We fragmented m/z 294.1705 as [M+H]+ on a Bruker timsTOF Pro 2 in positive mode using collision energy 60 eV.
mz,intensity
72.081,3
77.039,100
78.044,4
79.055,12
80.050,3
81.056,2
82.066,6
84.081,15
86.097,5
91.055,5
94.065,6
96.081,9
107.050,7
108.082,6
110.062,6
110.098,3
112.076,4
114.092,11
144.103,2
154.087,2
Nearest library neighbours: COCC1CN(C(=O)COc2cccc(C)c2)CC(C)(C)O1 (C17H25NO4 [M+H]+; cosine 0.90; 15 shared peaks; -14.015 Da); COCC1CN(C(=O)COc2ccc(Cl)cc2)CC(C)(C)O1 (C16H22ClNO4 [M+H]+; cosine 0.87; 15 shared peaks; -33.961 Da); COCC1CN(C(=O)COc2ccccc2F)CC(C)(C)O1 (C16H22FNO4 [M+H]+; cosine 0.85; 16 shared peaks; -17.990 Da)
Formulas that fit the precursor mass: C16H23NO4 (+1.8 ppm), C9H20F5N5 (-2.3 ppm), C9H20FN7O3 (+7.0 ppm), C16H24ClN3 (-9.0 ppm); 14 CHNOPSFCl formulas within 10 ppm
Which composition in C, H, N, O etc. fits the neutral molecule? C16H23NO4
Formula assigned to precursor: C16H24NO4+
Major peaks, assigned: 114.092 C6H12NO+; 96.081 C6H10N+; 84.081 C5H10N+; 79.055 C6H7+; 77.039 C6H5+
Structure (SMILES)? COCC1CN(C(=O)COc2ccccc2)CC(C)(C)O1
